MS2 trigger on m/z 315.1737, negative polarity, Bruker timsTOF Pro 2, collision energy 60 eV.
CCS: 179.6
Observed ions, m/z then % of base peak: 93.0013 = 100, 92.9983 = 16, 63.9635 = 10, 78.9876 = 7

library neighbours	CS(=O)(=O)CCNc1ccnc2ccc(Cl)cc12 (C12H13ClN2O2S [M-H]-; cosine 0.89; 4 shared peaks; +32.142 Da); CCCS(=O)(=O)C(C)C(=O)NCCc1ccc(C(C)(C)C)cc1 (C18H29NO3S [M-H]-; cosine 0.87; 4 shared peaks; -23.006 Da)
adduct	[M-H]-
formula	C15H28N2O3S
smiles	C1(CC2CCCCC2)CCCN1C(=O)NCCS(C)(=O)=O
